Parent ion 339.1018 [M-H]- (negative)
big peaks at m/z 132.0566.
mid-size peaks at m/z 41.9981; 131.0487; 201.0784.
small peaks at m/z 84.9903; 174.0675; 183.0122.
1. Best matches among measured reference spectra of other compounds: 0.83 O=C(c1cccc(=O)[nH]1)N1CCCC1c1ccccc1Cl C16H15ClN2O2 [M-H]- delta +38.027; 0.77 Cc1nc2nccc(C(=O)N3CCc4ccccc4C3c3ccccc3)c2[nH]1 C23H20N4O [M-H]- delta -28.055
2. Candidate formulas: C18H17ClN4O (0.0 ppm), C18H16F4O2 (+1.3 ppm), C14H18FN4O3P (-2.9 ppm), C7H20Cl2F2N8O (-4.2 ppm); 41 CHNOPSFCl formulas within 5 ppm
3. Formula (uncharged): C18H17ClN4O
4. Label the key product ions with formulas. 201.0784 C10H9N4O-; 132.0566 C7H6N3-; 131.0487 C7H5N3-
5. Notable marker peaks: 41.9981 = cyanate
6. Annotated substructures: amide; benzene ring; pyridine; imidazole; aryl chloride
7. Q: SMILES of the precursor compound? Cc1nc2nccc(C(=O)NC3CC(c4ccc(Cl)cc4)C3)c2[nH]1
8. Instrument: Orbitrap ID-X
9. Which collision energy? 60% (normalized)
